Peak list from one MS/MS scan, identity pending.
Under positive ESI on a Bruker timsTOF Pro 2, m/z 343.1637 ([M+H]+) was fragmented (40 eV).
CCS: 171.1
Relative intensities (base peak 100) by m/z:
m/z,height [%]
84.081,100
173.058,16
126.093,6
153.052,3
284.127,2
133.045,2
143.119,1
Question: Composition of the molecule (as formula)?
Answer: C17H21F3N2O2
Question: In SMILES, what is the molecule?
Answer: NC(=O)CC1CCCCN1C(=O)CCc1ccc(C(F)(F)F)cc1
Question: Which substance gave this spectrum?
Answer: 2-(1-{3-[4-(trifluoromethyl)phenyl]propanoyl}piperidin-2-yl)acetamide
